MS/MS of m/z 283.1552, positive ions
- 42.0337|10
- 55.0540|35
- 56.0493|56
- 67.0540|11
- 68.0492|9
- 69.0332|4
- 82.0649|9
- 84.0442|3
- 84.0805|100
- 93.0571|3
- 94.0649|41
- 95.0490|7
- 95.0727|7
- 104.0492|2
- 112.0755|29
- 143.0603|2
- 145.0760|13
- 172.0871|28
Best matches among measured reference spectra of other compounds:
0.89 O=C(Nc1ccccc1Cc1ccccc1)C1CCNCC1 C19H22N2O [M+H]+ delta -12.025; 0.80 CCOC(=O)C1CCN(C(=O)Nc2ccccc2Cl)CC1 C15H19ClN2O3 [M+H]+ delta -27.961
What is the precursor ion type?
[M+H]+
Neutral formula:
C16H18N4O
Which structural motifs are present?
amide, secondary amine, benzene ring, piperidine, pyrimidine
Resolved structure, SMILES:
c1(-c2ccccc2)ncc(NC(=O)C2CCNCC2)cn1
MS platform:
Orbitrap ID-X
Which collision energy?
NCE 60%
